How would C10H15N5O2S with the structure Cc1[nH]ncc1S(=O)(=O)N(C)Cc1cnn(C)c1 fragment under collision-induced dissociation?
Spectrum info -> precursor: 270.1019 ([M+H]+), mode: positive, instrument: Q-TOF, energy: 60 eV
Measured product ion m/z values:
68.050 <21>, 81.045 <15>, 82.053 <11>, 83.061 <32>, 95.061 <100>,
97.077 <9>, 110.072 <12>, 124.088 <66>
Ion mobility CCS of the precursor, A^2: 163.2
